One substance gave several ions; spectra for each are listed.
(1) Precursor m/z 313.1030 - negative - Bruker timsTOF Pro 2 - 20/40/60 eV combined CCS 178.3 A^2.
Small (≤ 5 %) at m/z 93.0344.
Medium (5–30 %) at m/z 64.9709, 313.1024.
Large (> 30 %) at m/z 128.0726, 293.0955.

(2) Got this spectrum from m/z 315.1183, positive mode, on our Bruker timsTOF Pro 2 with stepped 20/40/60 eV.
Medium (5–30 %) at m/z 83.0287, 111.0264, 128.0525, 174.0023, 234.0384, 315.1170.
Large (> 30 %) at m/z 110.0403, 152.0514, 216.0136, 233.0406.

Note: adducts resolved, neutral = 314.1103 from 313.1030 as [M-H]-; 314.1110 from 315.1183 as [M+H]+.
Molecular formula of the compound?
C14H19FN2O3S
What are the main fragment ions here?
from the [M+H]+ precursor, 233.0406 C8H10FN2O3S+, 216.0136 C8H7FNO3S+, 174.0023 C6H5FNO2S+, 152.0514 C8H7FNO+, 110.0403 C6H5FN+
Output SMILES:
CC(=O)Nc1cc(S(=O)(=O)NC2CCCC2C)ccc1F
